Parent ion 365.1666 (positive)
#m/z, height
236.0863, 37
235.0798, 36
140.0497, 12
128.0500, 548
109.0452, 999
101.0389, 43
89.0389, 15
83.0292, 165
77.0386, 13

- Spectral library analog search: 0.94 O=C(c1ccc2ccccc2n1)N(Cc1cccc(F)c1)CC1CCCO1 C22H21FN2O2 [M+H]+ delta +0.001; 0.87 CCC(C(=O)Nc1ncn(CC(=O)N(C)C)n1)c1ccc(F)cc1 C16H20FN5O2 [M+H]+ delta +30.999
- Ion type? [M+H]+
- Formula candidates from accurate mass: C22H21FN2O2 (+1.7 ppm), C17H24N4O3S (+6.6 ppm), C18H17FN8 (+9.1 ppm), C27H21F (-9.4 ppm), C21H29ClOS (-9.4 ppm); 77 CHNOPSFCl formulas within 10 ppm
- Based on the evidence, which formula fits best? C22H21FN2O2
- Diagnostic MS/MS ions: 109.0452 = fluorobenzyl
- Compound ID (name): N-[(3-fluorophenyl)methyl]-N-[(oxolan-2-yl)methyl]isoquinoline-1-carboxamide
- Best-matching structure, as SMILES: O=C(c1nccc2ccccc12)N(Cc1cccc(F)c1)CC1CCCO1
- Instrument: Bruker timsTOF Pro 2
- Collision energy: 60 eV
- Collision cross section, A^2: 183.7
